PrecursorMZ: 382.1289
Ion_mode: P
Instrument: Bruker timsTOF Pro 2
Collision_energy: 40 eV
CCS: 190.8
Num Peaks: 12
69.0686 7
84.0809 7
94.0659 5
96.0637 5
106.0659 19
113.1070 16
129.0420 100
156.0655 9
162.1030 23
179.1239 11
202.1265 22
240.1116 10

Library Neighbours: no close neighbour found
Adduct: [M+Na]+
Neutral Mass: 359.1401
Formula: C19H22ClN3O2
Precursor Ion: C19H22ClN3NaO2+
Smiles: Cc1ccc(Cl)c(OC(C)C(=O)N2CCN(c3ccccn3)CC2)c1
